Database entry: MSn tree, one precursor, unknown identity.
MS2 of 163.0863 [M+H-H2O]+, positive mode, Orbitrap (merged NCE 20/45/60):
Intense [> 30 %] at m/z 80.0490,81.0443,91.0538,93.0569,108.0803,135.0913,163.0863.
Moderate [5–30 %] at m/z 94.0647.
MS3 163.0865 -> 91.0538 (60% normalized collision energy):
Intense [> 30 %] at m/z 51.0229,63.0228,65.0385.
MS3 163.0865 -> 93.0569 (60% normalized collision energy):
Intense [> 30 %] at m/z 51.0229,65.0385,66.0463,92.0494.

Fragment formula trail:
C9H11N2O+ -(C3H4NO)-> C6H7N+
Which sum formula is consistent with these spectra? C9H12N2O2. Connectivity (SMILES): O=C(O)c1n[nH]c2c1CCCCC2.
